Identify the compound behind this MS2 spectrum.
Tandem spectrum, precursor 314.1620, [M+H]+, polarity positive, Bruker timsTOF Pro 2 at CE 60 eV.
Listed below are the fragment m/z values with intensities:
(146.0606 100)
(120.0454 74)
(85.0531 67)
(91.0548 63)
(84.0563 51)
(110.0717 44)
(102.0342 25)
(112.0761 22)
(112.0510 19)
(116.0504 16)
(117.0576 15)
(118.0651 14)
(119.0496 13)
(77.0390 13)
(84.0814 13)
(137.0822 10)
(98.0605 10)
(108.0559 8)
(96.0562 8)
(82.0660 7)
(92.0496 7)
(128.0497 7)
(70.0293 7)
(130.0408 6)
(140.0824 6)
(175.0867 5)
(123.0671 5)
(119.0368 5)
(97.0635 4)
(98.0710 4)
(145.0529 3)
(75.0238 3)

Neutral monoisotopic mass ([M+H]+): 314.1620 - 1.0073 = 313.1547 Da
Entry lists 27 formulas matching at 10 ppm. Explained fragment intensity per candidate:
C13H20FN5O3 -0.9 ppm, 99%
C14H24N3O3P -2.6 ppm, 96%
C16H19N5O2 +2.7 ppm, 100%
C11H20ClN9 +5.4 ppm, 78%
C13H23N5O2S -8.1 ppm, 98%
Coverage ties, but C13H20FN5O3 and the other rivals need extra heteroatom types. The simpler C16H19N5O2 is right (+2.7 ppm; RDBE 10).
Sub-formulas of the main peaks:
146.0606 C9H8NO+, loss of C7H12N4O
120.0454 C7H6NO+, loss of C9H14N4O
112.0761 C6H10NO+, loss of C10H10N4O
110.0717 C5H8N3+, loss of C11H12N2O2
102.0342 C7H4N+, loss of C9H16N4O2
91.0548 C7H7+, loss of C9H13N5O2
84.0563 C3H6N3+, loss of C13H14N2O2
The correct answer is 2-{2-[2-(4-methyl-4H-1,2,4-triazol-3-yl)morpholin-4-yl]ethoxy}benzonitrile, C16H19N5O2, SMILES Cn1cnnc1C1CN(CCOc2ccccc2C#N)CCO1.
